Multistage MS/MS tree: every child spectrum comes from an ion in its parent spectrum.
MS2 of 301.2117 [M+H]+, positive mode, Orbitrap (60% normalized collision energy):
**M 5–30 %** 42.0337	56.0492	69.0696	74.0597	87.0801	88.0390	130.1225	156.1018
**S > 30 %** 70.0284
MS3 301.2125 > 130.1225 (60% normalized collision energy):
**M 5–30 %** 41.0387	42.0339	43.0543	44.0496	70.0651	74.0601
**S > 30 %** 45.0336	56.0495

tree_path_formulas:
C15H29N2O4+ -(C8H13NO3)-> C7H16NO+
Elemental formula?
C15H28N2O4
Structure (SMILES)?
C1COCCC1(O)CCNC(=O)N1CCOC(C(C)C)C1
